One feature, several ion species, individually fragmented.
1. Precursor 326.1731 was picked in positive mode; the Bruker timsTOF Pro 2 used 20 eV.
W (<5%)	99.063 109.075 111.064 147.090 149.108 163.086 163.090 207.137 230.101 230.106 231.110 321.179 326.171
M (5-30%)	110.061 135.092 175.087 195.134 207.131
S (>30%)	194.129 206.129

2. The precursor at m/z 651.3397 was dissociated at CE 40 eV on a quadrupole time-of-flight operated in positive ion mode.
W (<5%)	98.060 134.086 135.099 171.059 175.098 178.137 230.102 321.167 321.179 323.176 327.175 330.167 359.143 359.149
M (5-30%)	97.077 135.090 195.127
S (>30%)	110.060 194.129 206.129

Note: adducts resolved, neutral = 325.1658 from 326.1731 as [M+H]+; 325.1662 from 651.3397 as [2M+H]+.
1. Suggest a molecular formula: C16H19N7O
2. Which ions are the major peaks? from the [M+H]+ precursor, 206.129 C11H16N3O+, 194.129 C10H16N3O+, 175.087 C10H11N2O+, 135.092 C8H11N2+, 110.061 C6H8NO+
3. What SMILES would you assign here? C1C(=O)N(C)C(c2cnn(C)c2C)C1CNc1cnc(C#N)cn1
